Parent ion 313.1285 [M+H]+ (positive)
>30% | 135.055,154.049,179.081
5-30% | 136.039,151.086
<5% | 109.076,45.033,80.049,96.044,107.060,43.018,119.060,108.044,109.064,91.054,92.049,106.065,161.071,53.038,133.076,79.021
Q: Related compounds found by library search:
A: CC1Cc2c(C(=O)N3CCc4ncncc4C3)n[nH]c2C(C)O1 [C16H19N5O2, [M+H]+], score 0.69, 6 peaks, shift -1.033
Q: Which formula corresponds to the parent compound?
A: C16H16N4O3
Q: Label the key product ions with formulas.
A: 179.081 C9H11N2O2+; 151.086 C8H11N2O+; 136.039 C7H6NO2+; 135.055 C7H7N2O+; 109.076 C6H9N2+
Q: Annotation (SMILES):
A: Cn1cccc(C(=O)NCCn2cc(-c3ccco3)cn2)c1=O
Q: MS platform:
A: Orbitrap ID-X
Q: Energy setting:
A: NCE 60%
